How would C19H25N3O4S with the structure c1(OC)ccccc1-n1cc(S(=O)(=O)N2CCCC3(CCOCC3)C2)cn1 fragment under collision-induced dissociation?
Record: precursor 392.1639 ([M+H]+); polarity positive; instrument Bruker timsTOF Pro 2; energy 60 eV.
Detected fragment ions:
- Large (>30%): 91.055	110.097	115.055	120.045	121.053	134.061	158.049	174.079
- Medium (5-30%): 77.040	107.050	145.073	173.072
